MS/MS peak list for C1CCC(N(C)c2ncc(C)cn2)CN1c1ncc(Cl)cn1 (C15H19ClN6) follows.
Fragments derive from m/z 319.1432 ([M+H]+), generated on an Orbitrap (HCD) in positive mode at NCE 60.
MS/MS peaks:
mass:
55.054,67.054,130.016,131.000,140.001,142.016,148.087,154.016,168.032,194.048,196.063
Rel. Int.:
54,58,62,43,53,666,43,38,1000,31,661
